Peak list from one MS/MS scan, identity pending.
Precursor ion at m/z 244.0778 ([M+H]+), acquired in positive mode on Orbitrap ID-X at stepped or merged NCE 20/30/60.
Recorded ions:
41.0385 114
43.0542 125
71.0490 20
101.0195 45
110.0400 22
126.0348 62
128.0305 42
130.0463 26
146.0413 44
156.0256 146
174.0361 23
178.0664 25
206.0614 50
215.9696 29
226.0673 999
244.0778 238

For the [M+H]+ case the neutral comes to 244.0778 - 1.0073 = 243.0705 Da.
The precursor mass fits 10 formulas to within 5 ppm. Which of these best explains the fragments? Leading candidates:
C11H11F2NO3 -0.7 ppm, 96%
C6H17N3O3S2 -2.5 ppm, 81%
C5H12F2N5O2P +3.5 ppm, 42%
Fragment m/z 146.0413 (C6H6F2NO+) is derivable from C11H11F2NO3 only; C6H17N3O3S2 lacks the atoms for it.
Formula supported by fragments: C11H11F2NO3, -0.7 ppm, RDBE 6.
Peak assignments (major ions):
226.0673 C11H10F2NO2+, loss of water (H2O)
206.0614 C11H9FNO2+, loss of FH3O
156.0256 C7H4F2NO+, loss of C4H8O2
146.0413 C6H6F2NO+, loss of C5H6O2
126.0348 C6H5FNO+, loss of C5H7FO2
43.0542 C3H7+, loss of C8H5F2NO3
41.0385 C3H5+, loss of C8H7F2NO3
Portions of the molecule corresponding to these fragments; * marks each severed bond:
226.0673 *C(=O)c1cc(NC(=O)C(C)C)c(F)cc1F
Result: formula C11H11F2NO3, SMILES CC(C)C(=O)Nc1cc(C(=O)O)c(F)cc1F
